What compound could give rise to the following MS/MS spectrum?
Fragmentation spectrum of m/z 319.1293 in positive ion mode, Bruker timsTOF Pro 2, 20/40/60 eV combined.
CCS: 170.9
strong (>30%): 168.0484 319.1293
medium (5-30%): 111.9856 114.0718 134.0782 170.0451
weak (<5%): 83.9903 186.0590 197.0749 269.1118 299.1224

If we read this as [M+H]+, the neutral should be 319.1293 - 1.0073 = 318.1220 Da.
How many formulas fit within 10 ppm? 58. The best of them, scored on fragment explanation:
C14H20F2N2O2S +2.1 ppm, 100%
C14H23FN2OS2 -4.9 ppm, 99%
C11H18F4N2O4 +5.5 ppm, 95%
C17H19FN2OS +5.7 ppm, 100%
Fragments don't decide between C14H20F2N2O2S and C17H19FN2OS here. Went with C14H20F2N2O2S (+2.1 ppm, RDBE 5).
Subformula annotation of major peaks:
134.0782 C6H10F2N+, loss of C8H11NO2S
114.0718 C6H9FN+, loss of C8H12FNO2S
111.9856 C4H2NOS+, loss of C10H19F2NO
83.9903 C3H2NS+, loss of C11H19F2NO2
Structural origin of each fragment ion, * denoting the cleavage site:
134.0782 *CC1CN(*)CCC1(F)F
111.9856 *C(=O)c1csc(*)n1
83.9903 *c1csc(*)n1
Candidate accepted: CC(C)(C)c1nc(C(=O)N2CCC(F)(F)C(CO)C2)cs1, C14H20F2N2O2S.
Chiral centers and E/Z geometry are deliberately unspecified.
